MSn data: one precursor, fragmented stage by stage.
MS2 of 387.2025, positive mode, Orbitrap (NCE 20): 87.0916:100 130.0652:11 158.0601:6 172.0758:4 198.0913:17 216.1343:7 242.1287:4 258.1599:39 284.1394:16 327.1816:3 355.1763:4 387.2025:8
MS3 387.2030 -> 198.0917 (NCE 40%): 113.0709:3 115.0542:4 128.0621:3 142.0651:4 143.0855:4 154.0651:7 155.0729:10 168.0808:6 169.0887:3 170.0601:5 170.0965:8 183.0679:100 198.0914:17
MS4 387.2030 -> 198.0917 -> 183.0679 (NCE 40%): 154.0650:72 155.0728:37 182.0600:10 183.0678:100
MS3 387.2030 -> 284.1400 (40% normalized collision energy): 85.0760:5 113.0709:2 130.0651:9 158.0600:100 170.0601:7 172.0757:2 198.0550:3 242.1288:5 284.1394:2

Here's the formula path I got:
C20H27N4O4+ -(C7H15N3O3)-> C13H12NO+ -(CH3)-> C12H9NO+
C20H27N4O4+ -(C4H9NO2)-> C16H18N3O2+
adduct	[M+H]+
formula	C20H26N4O4
smiles	COC(=O)C(C)NC(=O)N1CCN(C(=O)CCc2c[nH]c3ccccc23)CC1
